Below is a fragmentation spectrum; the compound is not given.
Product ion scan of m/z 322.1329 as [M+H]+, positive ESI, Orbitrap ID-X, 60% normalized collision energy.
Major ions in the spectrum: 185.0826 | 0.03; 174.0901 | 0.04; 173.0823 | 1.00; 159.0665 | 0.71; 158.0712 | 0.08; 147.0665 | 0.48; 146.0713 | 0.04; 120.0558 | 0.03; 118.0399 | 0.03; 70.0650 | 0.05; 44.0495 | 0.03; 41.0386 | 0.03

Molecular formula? C14H19N5O2S. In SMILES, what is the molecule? CN(CC1CN(c2ccc3nccn3n2)C1)S(=O)(=O)C1CC1.
